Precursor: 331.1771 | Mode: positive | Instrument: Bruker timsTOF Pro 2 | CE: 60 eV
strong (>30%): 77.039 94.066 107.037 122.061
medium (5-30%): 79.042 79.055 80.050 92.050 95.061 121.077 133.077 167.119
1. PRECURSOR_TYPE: [M+H]+
2. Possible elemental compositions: C17H22N4O3 (+1.9 ppm), C14H29ClF2N2S (-3.0 ppm), C14H26ClF3N2O (+3.8 ppm), C12H28F2N4S2 (-7.6 ppm), C11H27ClN4O5 (+8.6 ppm); 38 CHNOPSFCl formulas within 10 ppm
3. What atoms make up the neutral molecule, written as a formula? C17H22N4O3
4. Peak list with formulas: 122.061 C7H8NO+; 94.066 C6H8N+; 77.039 C6H5+
5. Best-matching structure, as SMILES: COc1cccc(CNC(=O)C2CCCOC2c2ccnn2C)n1
